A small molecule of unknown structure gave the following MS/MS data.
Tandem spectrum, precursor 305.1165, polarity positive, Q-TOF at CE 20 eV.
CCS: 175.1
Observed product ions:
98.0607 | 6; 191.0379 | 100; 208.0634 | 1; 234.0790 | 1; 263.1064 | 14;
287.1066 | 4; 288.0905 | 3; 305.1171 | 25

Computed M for [M+H]+: 305.1165 - 1.0073 = 304.1092
formula_candidates=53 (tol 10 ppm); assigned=C15H17ClN4O; error=+0.4 ppm; rdbe=9
Product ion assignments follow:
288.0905 C15H15ClN3O+, loss of ammonia (H3N)
287.1066 C15H16ClN4+, loss of water (H2O)
263.1064 C13H16ClN4+, loss of C2H2O
191.0379 C10H8ClN2+, loss of C5H10N2O
98.0607 C5H8NO+, loss of C10H10ClN3
Substructures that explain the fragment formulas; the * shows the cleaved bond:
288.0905 *CCN(CCC(*)=O)Cc1ccn(-c2ccc(Cl)cc2)n1
263.1064 *CN(CCN*)Cc1ccn(-c2ccc(Cl)cc2)n1
191.0379 *Cc1ccn(-c2ccc(Cl)cc2)n1
98.0607 *CCNC(=O)CC*
Structure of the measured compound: 1-{[1-(4-chlorophenyl)-1H-pyrazol-3-yl]methyl}-1,4-diazepan-5-one, C15H17ClN4O, O=C1CCN(Cc2ccn(-c3ccc(Cl)cc3)n2)CCN1.
